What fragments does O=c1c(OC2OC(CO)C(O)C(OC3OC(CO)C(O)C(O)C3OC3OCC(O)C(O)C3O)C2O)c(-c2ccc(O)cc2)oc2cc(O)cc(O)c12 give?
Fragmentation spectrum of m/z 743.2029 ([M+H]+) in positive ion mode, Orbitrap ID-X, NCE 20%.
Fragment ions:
tall [over 30%]: 287.0553
medium [5 to 30%]: 145.0492
short [up to 5%]: 85.0280 115.0385 127.0386
